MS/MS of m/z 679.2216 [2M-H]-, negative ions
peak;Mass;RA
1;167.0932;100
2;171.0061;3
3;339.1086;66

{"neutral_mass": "340.1147", "formula": "C15H15F3N4O2", "fragments": "167.0932 C7H11N4O-", "smiles": "O=C(Cc1cc(F)c(F)cc1F)N1CCCC(c2nc(=O)[nH][nH]2)C1", "instrument": "Bruker timsTOF Pro 2", "collision_energy": "40 eV", "ccs": "244.7"}
